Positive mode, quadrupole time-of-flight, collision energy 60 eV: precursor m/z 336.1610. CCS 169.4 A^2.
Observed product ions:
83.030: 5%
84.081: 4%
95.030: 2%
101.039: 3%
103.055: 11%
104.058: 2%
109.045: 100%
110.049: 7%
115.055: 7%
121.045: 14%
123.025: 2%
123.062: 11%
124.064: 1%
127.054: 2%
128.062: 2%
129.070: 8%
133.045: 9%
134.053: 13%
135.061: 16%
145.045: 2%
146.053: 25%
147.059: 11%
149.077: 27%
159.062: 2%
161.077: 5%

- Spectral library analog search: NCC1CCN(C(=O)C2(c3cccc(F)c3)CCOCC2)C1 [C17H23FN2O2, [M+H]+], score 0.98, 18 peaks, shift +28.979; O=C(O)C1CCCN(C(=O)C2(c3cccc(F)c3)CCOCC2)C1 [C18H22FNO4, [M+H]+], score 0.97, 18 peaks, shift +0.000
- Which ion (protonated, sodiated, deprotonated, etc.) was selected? [M+H]+
- MONOISOTOPIC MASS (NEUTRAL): 335.1533
- Elemental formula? C18H22FNO4
- Note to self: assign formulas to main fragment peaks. 149.077 C10H10F+, 146.053 C10H7F+, 135.061 C9H8F+, 134.053 C9H7F+, 123.062 C8H8F+, 121.045 C8H6F+, 109.045 C7H6F+, 103.055 C8H7+
- Can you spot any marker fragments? 109.045 = fluorobenzyl
- Which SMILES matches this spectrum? CC1(C(=O)O)CCN(C(=O)C2(c3cccc(F)c3)CCOCC2)C1
